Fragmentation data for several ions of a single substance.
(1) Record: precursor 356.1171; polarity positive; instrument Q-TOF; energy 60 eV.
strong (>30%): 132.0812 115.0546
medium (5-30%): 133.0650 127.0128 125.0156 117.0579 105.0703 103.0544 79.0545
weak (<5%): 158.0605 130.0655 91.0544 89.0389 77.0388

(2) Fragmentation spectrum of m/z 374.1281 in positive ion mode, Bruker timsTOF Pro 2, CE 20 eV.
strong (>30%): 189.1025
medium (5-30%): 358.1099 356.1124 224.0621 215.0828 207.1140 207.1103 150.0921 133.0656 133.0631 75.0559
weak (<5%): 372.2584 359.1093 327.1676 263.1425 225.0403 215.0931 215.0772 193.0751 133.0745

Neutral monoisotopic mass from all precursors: 373.1204 from 356.1171 as [M+H-H2O]+, 373.1208 from 374.1281 as [M+H]+.
{"formula": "C19H20ClN3O3", "fragments": "from the [M+H]+ precursor, 189.1025 C11H13N2O+; 150.0921 C9H12NO+; 133.0656 C9H9O+; 133.0631 C9H9O+; 75.0559 C2H7N2O+", "smiles": "O=C(CNC(=O)NCc1ccc(Cl)cc1)NC1c2ccccc2CC1O"}
